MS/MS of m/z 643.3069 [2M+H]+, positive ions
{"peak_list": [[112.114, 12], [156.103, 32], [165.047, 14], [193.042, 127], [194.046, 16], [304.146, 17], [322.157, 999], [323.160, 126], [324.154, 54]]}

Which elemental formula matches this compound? C18H24ClNO2
Assign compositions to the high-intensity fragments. 322.157 C18H25ClNO2+; 193.042 C11H10ClO+; 156.103 C8H14NO2+
Structure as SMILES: CC(O)C1CCN(C(=O)C2(Cc3cccc(Cl)c3)CC2)CC1
Name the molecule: 1-(1-{1-[(3-chlorophenyl)methyl]cyclopropanecarbonyl}piperidin-4-yl)ethan-1-ol
Instrument: Bruker timsTOF Pro 2
Energy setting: 40 eV
Collision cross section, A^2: 246.1
